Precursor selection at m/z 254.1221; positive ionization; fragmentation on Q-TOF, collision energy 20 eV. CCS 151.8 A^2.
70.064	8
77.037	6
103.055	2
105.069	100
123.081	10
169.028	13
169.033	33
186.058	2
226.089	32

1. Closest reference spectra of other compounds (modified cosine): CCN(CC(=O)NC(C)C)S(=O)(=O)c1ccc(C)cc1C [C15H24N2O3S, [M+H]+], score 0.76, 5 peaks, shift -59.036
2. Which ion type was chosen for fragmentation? [M+H-H2O]+
3. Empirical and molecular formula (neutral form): C13H21NO3S
4. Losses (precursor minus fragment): C2H4 (ethylene) to 226.089
5. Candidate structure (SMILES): CCC(CCO)NS(=O)(=O)c1cc(C)ccc1C
